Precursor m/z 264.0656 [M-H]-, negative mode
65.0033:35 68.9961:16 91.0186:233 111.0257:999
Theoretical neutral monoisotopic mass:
265.0726
Formulas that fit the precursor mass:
C11H11F4NO2 (+1.1 ppm), C6H14F3N3O3S (+7.8 ppm), C12H15N3S2 (+8.1 ppm), C11H17ClFNOS (+9.6 ppm); 27 CHNOPSFCl formulas within 10 ppm
Which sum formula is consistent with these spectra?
C11H11F4NO2
Which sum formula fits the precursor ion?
C11H10F4NO2-
Can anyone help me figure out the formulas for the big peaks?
111.0257 C6H4FO-, 91.0186 C6H3O-, 65.0033 C4HO-
Identify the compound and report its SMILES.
CC(Oc1ccccc1F)C(=O)NCC(F)(F)F
Instrument:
Bruker timsTOF Pro 2
Which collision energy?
60 eV
CCS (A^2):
151.5
